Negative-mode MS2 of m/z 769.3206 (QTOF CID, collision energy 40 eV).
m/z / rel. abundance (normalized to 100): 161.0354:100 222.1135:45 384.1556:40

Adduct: [2M-H]-
Formula: C20H23N3O5
Precursor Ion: C40H45N6O10-
Fragments: 384.1556 C20H22N3O5-; 222.1135 C12H16NO3-; 161.0354 C8H5N2O2-
Smiles: O=C(O)C1CC2CCCCC2N1C(=O)CCn1c(=O)[nH]c(=O)c2ccccc21
